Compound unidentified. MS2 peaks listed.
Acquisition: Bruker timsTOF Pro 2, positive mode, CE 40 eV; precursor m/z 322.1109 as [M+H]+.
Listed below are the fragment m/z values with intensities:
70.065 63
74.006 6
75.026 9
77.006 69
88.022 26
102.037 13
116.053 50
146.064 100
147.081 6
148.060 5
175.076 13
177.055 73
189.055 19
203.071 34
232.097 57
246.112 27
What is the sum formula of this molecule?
C16H19NO4S
Structural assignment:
c12ccc(OCCN3CCS(=O)CC3)cc1oc(=O)cc2C
Compound:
4-{2-[(4-methyl-2-oxo-2H-chromen-7-yl)oxy]ethyl}-1lambda4-thiomorpholin-1-one
